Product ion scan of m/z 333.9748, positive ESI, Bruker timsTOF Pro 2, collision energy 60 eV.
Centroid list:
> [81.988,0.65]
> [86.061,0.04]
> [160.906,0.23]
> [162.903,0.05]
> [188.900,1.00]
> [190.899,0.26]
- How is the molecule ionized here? [M+H]+
- What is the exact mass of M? 332.9670
- Elemental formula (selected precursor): C11H13BrNO4S+
- Product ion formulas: 188.900 C5H2BrOS+, 160.906 C4H2BrS+, 81.988 C4H2S+
- How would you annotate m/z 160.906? C4H2BrS+
- What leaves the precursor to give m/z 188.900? C6H11NO3
- Molecular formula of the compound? C11H12BrNO4S
- Degrees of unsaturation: 6
- What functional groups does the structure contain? carboxylic acid, amide, morpholine, thiophene, aryl bromide
- Structure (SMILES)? O=C(O)CC1COCCN1C(=O)c1csc(Br)c1
